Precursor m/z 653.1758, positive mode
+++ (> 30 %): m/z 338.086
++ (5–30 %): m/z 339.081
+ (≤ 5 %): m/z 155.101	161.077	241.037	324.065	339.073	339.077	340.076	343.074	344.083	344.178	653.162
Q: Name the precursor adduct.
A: [2M+Na]+
Q: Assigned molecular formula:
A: C17H17NO3S
Q: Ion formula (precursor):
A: C34H34N2NaO6S2+
Q: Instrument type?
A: Bruker timsTOF Pro 2
Q: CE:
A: 20/40/60 eV combined
Q: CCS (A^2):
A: 251.5
